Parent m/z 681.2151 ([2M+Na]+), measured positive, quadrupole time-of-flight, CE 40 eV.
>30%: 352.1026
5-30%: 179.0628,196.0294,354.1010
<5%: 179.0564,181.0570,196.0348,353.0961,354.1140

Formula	C13H17F2N5OS
Precursor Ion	C26H34F4N10NaO2S2+
Groups	urea, pyrazole, thiazole
Smiles	CCC(C)(NC(=O)Nc1cnn(CC(F)F)c1)c1nccs1
Name	3-[1-(2,2-difluoroethyl)-1H-pyrazol-4-yl]-1-[2-(1,3-thiazol-2-yl)butan-2-yl]urea
